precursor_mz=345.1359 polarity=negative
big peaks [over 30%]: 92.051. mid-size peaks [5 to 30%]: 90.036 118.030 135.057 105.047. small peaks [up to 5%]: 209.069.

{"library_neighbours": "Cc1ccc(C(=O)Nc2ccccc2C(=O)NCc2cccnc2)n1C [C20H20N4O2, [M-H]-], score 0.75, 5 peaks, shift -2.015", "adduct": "[M-H]-", "neutral_mass": "346.1430", "formula": "C20H18N4O2", "smiles": "C(=O)(NCc1ccccn1)c1cccc(NC(=O)c2cccnc2C)c1", "instrument": "Bruker timsTOF Pro 2", "collision_energy": "60 eV", "ccs": "191.4"}
